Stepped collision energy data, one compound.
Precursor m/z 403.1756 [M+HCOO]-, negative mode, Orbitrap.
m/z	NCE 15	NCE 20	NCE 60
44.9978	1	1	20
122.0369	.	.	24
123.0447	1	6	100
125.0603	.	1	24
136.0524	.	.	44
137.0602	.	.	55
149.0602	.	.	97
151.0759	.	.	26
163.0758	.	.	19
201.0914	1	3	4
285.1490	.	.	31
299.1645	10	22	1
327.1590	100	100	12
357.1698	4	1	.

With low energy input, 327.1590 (C20H23O4-) is the prominent product ion; with high energy input, 123.0447 (C7H7O2-) is.
1. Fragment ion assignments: 327.1590 C20H23O4-; 299.1645 C19H23O3-; 285.1490 C18H21O3-; 163.0758 C10H11O2-; 151.0759 C9H11O2-; 149.0602 C9H9O2-; 137.0602 C8H9O2-; 136.0524 C8H8O2-
2. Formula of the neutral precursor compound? C21H26O5
3. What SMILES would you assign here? C12(C)C=CC(=O)C=C1CCC1C2C(=O)CC2(C)C1CCC2(O)C(=O)CO
4. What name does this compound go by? prednisone
